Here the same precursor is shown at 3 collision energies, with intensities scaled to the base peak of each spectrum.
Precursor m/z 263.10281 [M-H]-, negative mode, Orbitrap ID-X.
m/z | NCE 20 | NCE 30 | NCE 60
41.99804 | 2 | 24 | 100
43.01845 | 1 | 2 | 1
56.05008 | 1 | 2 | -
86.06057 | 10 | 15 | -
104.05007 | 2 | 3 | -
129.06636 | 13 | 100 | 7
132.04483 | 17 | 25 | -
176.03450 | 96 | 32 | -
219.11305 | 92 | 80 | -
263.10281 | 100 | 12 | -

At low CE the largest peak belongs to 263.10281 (C13H15N2O4-); by high CE, 41.99804 (CNO-) is largest.
formula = C13H16N2O4
smiles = O=C(O)c1cccc(CNC(=O)N2CCOCC2)c1
